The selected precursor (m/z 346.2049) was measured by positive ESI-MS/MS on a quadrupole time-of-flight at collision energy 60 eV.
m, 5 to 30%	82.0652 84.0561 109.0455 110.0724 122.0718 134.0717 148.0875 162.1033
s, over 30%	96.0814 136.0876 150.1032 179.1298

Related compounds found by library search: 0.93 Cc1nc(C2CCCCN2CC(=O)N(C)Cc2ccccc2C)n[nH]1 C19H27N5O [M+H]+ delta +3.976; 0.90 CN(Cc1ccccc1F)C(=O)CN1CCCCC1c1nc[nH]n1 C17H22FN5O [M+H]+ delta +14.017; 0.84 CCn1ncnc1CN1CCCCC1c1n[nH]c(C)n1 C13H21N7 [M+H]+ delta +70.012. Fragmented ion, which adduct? [M+H]+. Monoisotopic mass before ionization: 345.1965. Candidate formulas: C18H24FN5O (+3.3 ppm), C21H23N5 (+6.6 ppm), C15H30F3NO2S (+7.8 ppm), C12H29F2N5O2S (-9.8 ppm); 25 CHNOPSFCl formulas within 10 ppm. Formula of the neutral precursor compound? C18H24FN5O. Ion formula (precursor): C18H25FN5O+. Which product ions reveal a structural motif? 109.0455 = fluorobenzyl. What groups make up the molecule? amide; tertiary amine; benzene ring; piperidine; aryl fluoride. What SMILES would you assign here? Cc1nc(C2CCCCN2CC(=O)N(C)Cc2ccccc2F)n[nH]1.
